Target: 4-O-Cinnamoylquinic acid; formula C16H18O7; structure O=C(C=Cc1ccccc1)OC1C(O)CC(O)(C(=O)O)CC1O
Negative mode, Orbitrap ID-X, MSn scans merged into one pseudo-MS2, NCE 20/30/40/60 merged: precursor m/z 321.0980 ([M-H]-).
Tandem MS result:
173.0450 100
93.0345 51
67.0188 12
147.0446 11
103.0553 7
111.0451 7
43.0188 6
71.0137 4
